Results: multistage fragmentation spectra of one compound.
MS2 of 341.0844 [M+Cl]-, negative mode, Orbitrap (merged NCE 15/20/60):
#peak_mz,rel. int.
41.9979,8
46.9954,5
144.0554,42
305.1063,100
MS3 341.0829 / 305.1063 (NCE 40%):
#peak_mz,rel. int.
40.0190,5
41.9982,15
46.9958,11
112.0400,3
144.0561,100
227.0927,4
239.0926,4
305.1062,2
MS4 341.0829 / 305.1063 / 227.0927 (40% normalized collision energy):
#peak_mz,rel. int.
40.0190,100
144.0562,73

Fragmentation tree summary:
C14H18ClN4O2S-, minus ClH gives C14H17N4O2S-, minus C2H6OS gives C12H11N4O-
Formula	C14H18N4O2S
Smiles	CSCCC(CO)NC(=O)c1cc(-c2ccccn2)n[nH]1
Name	N-)1-hydroxy-4-(methylsulfanyl)butan-2-yl(-3-(pyridin-2-yl)-1H-pyrazole-5-carboxamide
